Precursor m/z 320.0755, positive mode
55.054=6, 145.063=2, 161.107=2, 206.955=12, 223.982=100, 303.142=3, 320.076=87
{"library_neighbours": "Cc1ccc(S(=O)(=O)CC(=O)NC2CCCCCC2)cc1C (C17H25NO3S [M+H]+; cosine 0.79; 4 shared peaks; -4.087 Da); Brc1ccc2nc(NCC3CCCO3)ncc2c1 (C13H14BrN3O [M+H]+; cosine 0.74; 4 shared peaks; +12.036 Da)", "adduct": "[M+H]+", "neutral_mass": "319.0684", "formula": "C15H18BrN3", "fragments": "223.982 C8H7BrN3+; 206.955 C8H4BrN2+; 55.054 C4H7+", "rdbe": "8", "smiles": "Brc1ccc2ncnc(NC3CCCCCC3)c2c1", "instrument": "Orbitrap ID-X", "collision_energy": "merged NCE 20/45/60"}
